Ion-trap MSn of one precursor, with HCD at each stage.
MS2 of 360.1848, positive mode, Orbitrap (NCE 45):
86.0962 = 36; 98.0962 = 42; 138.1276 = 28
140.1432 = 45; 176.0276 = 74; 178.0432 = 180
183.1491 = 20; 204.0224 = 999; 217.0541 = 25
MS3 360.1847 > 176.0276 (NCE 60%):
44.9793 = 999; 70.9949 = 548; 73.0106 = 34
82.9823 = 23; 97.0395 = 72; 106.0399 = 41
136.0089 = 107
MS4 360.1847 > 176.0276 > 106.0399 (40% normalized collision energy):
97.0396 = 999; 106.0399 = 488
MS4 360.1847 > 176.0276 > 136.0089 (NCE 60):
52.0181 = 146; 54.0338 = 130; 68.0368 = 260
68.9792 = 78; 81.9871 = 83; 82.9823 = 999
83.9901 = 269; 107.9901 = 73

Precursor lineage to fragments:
C18H26N5OS+ -(C10H20N2O)-> C8H6N3S+ -(C2H2N)-> C6H4N2S+
ADDUCT: [M+H]+
FORMULA: C18H25N5OS
SMILES: Cc1nc(-c2ncccn2)sc1C(=O)NCC1CCCN(C(C)C)C1
